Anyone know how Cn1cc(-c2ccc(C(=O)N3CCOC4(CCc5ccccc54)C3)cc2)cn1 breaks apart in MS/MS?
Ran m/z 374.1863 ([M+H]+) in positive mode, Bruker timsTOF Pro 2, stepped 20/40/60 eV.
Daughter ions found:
374.187:735,
185.072:1000,
171.092:55,
157.076:128,
156.069:34,
142.053:82,
130.066:116,
129.070:138,
128.060:115,
127.055:31,
117.060:29,
116.050:128,
103.055:38,
89.039:27
CCS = 196.0
